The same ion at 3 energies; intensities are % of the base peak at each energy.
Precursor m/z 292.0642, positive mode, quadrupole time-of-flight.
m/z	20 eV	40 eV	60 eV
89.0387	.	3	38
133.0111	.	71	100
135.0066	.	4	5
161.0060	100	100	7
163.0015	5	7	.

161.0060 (C9H5OS+) is most intense at low collision energy but is overtaken by 133.0111 (C8H5S+) at high collision energy.
How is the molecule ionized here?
[M+H]+
Annotate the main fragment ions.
161.0060 C9H5OS+, 133.0111 C8H5S+
What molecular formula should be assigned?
C14H13NO4S
Structure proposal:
O=C(O)C1COCCN1C(=O)c1ccc2sccc2c1
